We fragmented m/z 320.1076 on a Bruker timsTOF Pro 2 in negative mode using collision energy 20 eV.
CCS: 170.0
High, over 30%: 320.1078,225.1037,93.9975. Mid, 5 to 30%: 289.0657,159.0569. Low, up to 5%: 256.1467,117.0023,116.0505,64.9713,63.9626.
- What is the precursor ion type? [M-H]-
- Formula: C15H19N3O3S
- Formula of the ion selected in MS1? C15H18N3O3S-
- Which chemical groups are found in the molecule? amide; sulfonamide; benzene ring; indole; pyrrolidine
- Proposed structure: CNS(=O)(=O)CC1CCCN1C(=O)c1cc2ccccc2[nH]1
